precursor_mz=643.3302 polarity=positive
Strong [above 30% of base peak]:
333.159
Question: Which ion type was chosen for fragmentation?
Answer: [2M+Na]+
Question: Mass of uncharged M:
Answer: 310.1693
Question: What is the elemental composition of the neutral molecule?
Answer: C16H23FN2O3
Question: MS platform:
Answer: Bruker timsTOF Pro 2
Question: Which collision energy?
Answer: 20 eV
Question: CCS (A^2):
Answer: 240.1
